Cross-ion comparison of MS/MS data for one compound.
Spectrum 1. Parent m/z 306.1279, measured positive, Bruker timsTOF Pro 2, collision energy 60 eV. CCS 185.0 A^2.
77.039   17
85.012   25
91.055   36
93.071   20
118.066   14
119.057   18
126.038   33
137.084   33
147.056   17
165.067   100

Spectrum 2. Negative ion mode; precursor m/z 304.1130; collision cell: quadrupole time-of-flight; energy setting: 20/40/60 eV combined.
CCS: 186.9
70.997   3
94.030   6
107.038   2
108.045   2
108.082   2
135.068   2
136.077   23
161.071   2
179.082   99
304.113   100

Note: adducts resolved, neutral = 305.1206 from 306.1279 as [M+H]+; 305.1203 from 304.1130 as [M-H]-.
What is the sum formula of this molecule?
C15H19N3O2S
Peak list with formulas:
from the [M-H]- precursor, 179.082 C9H11N2O2-, 136.077 C8H10NO-, 94.030 C5H4NO-
Putative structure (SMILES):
Cc1nc(C)c(CNC(=O)c2cc(O)nc(C(C)C)c2)s1
